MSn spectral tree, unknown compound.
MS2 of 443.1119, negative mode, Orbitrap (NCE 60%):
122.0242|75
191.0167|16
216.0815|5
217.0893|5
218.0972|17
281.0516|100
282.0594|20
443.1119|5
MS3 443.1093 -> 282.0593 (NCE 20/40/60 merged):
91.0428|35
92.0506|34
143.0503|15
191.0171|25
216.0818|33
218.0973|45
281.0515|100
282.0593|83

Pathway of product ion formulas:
C22H23N2O4S2- -(C6H11NO2S)-> C16H12NO2S-
adduct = [M-H]-
formula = C22H24N2O4S2
smiles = O=S(=O)(Nc1ccc(S(=O)(=O)NC2CCCCC2)cc1)c1ccc2ccccc2c1
